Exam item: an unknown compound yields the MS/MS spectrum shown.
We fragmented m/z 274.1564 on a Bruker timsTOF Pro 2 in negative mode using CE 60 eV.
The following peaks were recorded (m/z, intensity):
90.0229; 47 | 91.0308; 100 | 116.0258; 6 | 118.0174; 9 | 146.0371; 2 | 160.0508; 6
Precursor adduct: [M-H]-. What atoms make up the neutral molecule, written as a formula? C15H21N3O2. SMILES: CC(C)(C)C1OCCC1CNC(=O)c1c[nH]c(C#N)c1.
